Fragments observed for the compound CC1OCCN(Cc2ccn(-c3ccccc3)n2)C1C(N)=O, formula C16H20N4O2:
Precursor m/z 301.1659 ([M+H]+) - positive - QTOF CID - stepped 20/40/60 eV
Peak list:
157.077	100	C10H9N2+
256.145	20	C15H18N3O+
130.066	13
117.058	10
77.040	7	C6H5+
116.050	6
301.166	6	C16H21N4O2+
103.055	4
156.069	2	C10H8N2+
